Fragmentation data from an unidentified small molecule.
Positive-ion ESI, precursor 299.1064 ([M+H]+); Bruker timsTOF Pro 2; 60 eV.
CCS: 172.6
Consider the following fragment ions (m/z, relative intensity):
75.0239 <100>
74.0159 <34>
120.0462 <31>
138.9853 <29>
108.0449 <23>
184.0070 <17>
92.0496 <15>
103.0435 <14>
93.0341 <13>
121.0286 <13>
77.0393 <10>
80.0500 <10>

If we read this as [M+H]+, the neutral should be 299.1064 - 1.0073 = 298.0991 Da.
How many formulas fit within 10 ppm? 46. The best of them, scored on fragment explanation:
C12H16FN4O2P -1.2 ppm, 95%
C13H18N2O4S +1.3 ppm, 100%
C11H15FN6OS -7.0 ppm, 95%
Since C13H18N2O4S explains more fragment intensity than any rival, it was chosen (+1.3 ppm, RDBE 6).
Can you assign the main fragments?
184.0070 C7H6NO3S+, loss of C6H13NO
138.9853 C6H3O2S+, loss of C7H16N2O2
108.0449 C6H6NO+, loss of C7H13NO3S
75.0239 C6H3+, loss of C7H16N2O4S
74.0159 C6H2+, loss of C7H17N2O4S
Suggested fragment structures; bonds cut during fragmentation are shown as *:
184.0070 *C(=O)c1ccc(S(N)(=O)=O)cc1
138.9853 *c1ccc(S(*)(=O)=O)cc1
108.0449 *CC(NC(*)=O)C1CC1
75.0239 *c1ccc(*)cc1
Structure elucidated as COCC(NC(=O)c1ccc(S(N)(=O)=O)cc1)C1CC1; its formula is C13H18N2O4S.
Can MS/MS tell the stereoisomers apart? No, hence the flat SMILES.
